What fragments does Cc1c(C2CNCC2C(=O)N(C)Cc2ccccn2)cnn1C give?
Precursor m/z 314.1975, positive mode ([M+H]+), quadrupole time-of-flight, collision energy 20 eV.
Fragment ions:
109.0767|7
123.0925|36
135.0924|28
150.1034|5
163.0878|5
192.1139|15
285.1713|19
314.1981|100
CCS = 177.6
